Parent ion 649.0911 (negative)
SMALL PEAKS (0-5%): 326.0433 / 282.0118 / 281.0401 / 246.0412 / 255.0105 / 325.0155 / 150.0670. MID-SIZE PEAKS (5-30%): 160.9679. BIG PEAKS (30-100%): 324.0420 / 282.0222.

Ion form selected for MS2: [2M-H]-. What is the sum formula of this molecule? C13H13Cl2N5O. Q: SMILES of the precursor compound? Nc1nc(O)cc(C2CCN(c3ncc(Cl)cc3Cl)C2)n1. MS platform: Bruker timsTOF Pro 2. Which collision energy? 60 eV. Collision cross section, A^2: 273.5.
